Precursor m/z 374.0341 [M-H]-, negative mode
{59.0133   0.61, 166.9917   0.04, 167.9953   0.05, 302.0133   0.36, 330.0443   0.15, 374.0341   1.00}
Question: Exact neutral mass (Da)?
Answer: 375.0429
Question: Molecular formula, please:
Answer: C19H15Cl2NO3
Question: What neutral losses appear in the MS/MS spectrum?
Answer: CO2 (carbon dioxide) to 330.0443
Question: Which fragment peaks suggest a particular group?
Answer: 59.0133 = acetate or sugar cross-ring ion
Question: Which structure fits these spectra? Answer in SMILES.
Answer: c1cc(Cl)c(Cl)cc1-c1nc(CCCC(=O)O)oc1-c1ccccc1
Question: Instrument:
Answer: Orbitrap ID-X
Question: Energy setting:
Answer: merged NCE 20/30/60
